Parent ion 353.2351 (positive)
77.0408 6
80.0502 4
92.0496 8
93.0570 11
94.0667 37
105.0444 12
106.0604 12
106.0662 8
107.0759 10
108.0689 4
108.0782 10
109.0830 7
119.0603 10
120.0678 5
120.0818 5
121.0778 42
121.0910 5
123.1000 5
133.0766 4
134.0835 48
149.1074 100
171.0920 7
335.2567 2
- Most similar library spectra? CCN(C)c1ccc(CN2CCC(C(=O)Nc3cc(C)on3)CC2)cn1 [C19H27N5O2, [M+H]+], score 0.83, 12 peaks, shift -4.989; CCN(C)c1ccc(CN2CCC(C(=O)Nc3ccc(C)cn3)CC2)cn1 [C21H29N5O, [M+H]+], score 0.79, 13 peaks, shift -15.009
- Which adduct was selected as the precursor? [M+H]+
- What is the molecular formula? C21H28N4O
- Annotate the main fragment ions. 149.1074 C9H13N2+; 134.0835 C8H10N2+; 121.0778 C7H9N2+; 119.0603 C7H7N2+; 106.0662 C7H8N+; 105.0444 C6H5N2+; 94.0667 C6H8N+; 93.0570 C6H7N+
- Which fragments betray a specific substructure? 77.0408 = phenyl
- Detected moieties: amide; tertiary amine; benzene ring; pyridine; piperidine
- Output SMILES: CCN(C)c1ccc(CN2CCC(C(=O)Nc3ccccc3)CC2)cn1
- MS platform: Bruker timsTOF Pro 2
- Energy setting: 60 eV
- Collision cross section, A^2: 195.1
